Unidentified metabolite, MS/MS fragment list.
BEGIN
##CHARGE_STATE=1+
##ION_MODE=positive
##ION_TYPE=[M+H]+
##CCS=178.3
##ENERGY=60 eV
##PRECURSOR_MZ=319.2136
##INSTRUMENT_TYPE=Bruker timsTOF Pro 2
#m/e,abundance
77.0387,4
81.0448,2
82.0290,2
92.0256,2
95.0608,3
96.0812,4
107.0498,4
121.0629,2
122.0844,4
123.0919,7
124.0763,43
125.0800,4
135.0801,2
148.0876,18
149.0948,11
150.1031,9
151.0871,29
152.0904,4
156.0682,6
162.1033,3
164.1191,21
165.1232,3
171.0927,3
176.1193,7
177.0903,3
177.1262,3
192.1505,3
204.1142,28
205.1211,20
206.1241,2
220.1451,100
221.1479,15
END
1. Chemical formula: C17H26N4O2
2. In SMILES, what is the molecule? CC(C)c1nccc(N2CCCC(O)(C(=O)N3CCCC3)C2)n1
